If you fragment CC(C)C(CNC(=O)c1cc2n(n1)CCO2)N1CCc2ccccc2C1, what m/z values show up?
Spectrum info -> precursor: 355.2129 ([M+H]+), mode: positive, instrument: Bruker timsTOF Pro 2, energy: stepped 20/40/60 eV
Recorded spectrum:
* 137.0347|100
* 355.2132|34
* 222.1240|25
* 154.0613|9
* 166.0612|9
* 146.0972|4
CCS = 189.4
